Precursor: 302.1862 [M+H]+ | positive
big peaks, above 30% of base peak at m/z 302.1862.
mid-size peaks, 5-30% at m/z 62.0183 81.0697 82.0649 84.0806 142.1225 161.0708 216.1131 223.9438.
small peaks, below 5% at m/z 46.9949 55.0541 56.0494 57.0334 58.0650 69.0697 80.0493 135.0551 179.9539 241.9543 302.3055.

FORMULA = C17H23N3O2
SMILES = c1ccc2oc(N3CCN(CC4CCCOC4)CC3)nc2c1
INSTRUMENT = Orbitrap ID-X
COLLISION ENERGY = NCE 20/45/60 merged
